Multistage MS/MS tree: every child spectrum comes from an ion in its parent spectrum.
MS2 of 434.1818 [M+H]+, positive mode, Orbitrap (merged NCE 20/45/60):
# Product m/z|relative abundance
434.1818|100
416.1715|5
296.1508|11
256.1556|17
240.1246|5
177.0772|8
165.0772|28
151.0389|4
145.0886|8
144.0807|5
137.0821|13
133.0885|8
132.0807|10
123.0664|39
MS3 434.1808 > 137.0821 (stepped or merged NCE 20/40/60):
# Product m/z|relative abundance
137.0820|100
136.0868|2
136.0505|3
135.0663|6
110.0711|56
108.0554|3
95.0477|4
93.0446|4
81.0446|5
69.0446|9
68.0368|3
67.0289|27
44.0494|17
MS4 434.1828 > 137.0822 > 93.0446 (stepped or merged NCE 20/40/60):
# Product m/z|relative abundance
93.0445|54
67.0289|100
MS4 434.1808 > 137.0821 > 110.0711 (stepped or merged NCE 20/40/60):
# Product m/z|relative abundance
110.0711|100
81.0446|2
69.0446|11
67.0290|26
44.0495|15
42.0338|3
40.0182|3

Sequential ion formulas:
C23H24N5O4+ -(C17H15NO4)-> C6H9N4+ -(CH4N2)-> C5H5N2+
C23H24N5O4+ -(C17H15NO4)-> C6H9N4+ -(CHN)-> C5H8N3+
Which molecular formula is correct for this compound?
C23H23N5O4
SMILES:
O=C(COc1ccc2c(c1)OCO2)Nc1cc(N2CCN(c3ccccc3)CC2)ncn1
